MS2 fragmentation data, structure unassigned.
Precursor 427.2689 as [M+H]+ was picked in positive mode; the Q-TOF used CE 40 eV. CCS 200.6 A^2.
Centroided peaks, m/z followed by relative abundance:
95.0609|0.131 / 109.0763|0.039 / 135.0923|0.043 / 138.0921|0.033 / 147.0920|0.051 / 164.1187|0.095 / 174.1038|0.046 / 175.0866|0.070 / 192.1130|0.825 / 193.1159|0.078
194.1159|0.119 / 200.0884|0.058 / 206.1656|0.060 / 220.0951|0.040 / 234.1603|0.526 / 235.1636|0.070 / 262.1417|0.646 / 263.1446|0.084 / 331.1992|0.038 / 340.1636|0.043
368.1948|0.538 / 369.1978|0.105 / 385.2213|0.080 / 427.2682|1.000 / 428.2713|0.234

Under [M+H]+, neutral M equals 427.2689 - 1.0073 = 426.2616 Da.
Formula: C22H33F3N4O, +2.3 ppm, RDBE 7 (one of 65 candidates at 10 ppm).
How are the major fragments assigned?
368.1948 C19H25F3N3O+, loss of C3H9N
262.1417 C13H19F3NO+, loss of C9H15N3
234.1603 C13H20N3O+, loss of C9H14F3N
194.1159 C9H15F3N+, loss of C13H19N3O
192.1130 C10H14N3O+, loss of C12H20F3N
164.1187 C9H14N3+, loss of C13H20F3NO
95.0609 C5H7N2+, loss of C17H27F3N2O
Substructure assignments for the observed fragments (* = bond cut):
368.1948 *CCC(C(=O)N1CCC(C(F)(F)F)C2(CCC2)C1)C(C*)c1cnn(C)c1
262.1417 *CCC(*)C(=O)N1CCC(C(F)(F)F)C2(CCC2)C1
234.1603 *C(=O)C1CCN(C(C)C)CC1c1cnn(C)c1
194.1159 *N1CCC(C(F)(F)F)C2(CCC2)C1
In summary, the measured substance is CC(C)N1CCC(C(=O)N2CCC(C(F)(F)F)C3(CCC3)C2)C(c2cnn(C)c2)C1, of composition C22H33F3N4O.
